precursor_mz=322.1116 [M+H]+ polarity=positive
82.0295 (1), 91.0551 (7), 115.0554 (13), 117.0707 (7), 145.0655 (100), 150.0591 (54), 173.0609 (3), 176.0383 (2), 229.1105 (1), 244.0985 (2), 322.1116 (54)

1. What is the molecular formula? C16H19NO4S
2. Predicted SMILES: CCS(=O)(=O)C1CN(C(=O)Cc2coc3cc(C)ccc23)C1
3. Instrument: Bruker timsTOF Pro 2
4. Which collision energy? stepped 20/40/60 eV
5. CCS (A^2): 176.8
